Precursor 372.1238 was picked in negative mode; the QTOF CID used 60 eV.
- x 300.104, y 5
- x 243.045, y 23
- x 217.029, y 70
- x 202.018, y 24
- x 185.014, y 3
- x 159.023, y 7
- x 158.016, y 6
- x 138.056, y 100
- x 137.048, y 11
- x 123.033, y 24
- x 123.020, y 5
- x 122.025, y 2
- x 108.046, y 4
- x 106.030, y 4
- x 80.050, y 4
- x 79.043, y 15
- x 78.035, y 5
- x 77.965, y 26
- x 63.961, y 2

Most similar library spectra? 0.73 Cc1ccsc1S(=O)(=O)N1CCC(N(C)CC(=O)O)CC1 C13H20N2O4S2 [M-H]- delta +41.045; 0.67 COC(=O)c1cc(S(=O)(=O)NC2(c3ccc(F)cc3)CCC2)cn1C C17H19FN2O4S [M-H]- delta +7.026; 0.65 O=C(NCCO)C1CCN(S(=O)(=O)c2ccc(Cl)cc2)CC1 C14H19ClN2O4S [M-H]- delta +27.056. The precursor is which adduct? [M-H]-. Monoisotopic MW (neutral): 373.1308. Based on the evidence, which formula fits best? C15H23N3O6S. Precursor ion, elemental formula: C15H22N3O6S-. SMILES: CCOC(=O)N1CCC(NS(=O)(=O)c2cc(C(=O)OC)n(C)c2)CC1.
